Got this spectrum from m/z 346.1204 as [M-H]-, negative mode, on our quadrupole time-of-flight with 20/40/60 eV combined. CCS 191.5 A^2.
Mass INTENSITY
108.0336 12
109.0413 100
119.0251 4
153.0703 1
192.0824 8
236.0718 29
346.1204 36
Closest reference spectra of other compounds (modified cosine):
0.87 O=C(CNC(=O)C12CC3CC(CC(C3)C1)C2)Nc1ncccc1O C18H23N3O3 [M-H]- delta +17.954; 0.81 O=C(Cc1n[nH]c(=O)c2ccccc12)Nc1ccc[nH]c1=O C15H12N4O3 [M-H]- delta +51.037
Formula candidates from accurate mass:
C20H17N3O3 (+2.0 ppm), C11H22N7O2PS (-4.8 ppm), C15H26ClN3S2 (+5.8 ppm), C9H25N5O5S2 (-5.9 ppm); 75 CHNOPSFCl formulas within 10 ppm
State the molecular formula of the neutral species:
C20H17N3O3
Peak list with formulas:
236.0718 C15H10NO2-; 192.0824 C14H10N-; 119.0251 C6H3N2O-; 109.0413 C5H5N2O-; 108.0336 C5H4N2O-
Structure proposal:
O=C(CNC(=O)c1ccc(-c2ccccc2)cc1)Nc1cnccc1O
What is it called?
2-({[1,1'-biphenyl]-4-yl}formamido)-N-(4-hydroxypyridin-3-yl)acetamide
